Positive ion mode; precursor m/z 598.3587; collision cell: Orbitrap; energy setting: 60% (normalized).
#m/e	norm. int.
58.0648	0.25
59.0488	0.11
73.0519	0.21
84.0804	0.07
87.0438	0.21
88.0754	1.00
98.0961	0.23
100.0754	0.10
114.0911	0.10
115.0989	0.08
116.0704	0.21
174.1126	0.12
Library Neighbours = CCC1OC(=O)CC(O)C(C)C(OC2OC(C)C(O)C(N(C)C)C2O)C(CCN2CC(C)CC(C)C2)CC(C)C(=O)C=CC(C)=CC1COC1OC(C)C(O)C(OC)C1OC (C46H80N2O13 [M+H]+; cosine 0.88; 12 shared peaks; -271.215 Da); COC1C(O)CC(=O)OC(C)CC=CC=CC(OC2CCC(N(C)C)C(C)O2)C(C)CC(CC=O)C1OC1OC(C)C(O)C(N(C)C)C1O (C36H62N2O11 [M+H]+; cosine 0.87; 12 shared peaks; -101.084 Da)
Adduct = [M+H]+
Candidate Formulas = C31H51NO10 (+0.2 ppm), C23H52ClF3N7O3P (+0.7 ppm), C28H48F5N5OS (+2.4 ppm); 111 CHNOPSFCl formulas within 5 ppm
Formula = C31H51NO10
Fragments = 98.0961 C6H12N+, 88.0754 C4H10NO+, 58.0648 C3H8N+
Groups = lactone; ketone; aldehyde; alcohol; tertiary amine
Name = Mycaminosyltylonolide
Smiles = CCC1OC(=O)CC(O)C(C)C(OC2OC(C)C(O)C(N(C)C)C2O)C(CC=O)CC(C)C(=O)C=CC(C)=CC1CO
